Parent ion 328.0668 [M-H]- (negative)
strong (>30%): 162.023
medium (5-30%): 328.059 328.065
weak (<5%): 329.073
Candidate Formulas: C14H16FNO5S (+2.3 ppm), C9H14F3N5O3S (-8.7 ppm), C8H17Cl2N7O3 (-8.9 ppm); 72 CHNOPSFCl formulas within 10 ppm
Formula: C14H16FNO5S
Groups: carboxylic acid, amide, sulfone, benzene ring, aryl fluoride
Smiles: O=C(O)C(CNC(=O)C1CCCS1(=O)=O)c1ccc(F)cc1
Instrument: Bruker timsTOF Pro 2
Collision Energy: 20 eV
Ccs: 171.4
